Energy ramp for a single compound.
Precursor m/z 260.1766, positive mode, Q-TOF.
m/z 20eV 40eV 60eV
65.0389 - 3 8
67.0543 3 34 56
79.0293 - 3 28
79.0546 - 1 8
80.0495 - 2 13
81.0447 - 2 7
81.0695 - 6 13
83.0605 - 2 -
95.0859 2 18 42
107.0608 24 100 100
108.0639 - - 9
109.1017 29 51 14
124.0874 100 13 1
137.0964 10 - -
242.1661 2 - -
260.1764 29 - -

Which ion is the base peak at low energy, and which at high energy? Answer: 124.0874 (C6H10N3+) and 107.0608 (C6H7N2+), respectively.
Q: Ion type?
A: [M+H]+
Q: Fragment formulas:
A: 124.0874 C6H10N3+, 109.1017 C8H13+, 107.0608 C6H7N2+, 95.0859 C7H11+, 81.0695 C6H9+, 80.0495 C5H6N+, 79.0293 C4H3N2+, 67.0543 C5H7+
Q: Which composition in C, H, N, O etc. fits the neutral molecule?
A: C15H21N3O
Q: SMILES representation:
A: CC(NC(=O)CC1CC2CCC1C2)c1cnccn1
Q: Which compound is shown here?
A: 2-{bicyclo[2.2.1]heptan-2-yl}-N-[(1R)-1-(pyrazin-2-yl)ethyl]acetamide
